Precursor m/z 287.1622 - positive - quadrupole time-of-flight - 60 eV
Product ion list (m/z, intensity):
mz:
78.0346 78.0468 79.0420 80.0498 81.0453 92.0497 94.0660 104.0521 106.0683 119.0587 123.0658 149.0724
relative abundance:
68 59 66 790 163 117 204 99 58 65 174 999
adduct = [M+H]+
formula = C14H18N6O
smiles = CC1c2nncn2CCN1C(=O)c1cc(C2CC2)nn1C
name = 3-cyclopropyl-1-methyl-5-{8-methyl-5H,6H,7H,8H-[1,2,4]triazolo[4,3-a]pyrazine-7-carbonyl}-1H-pyrazole
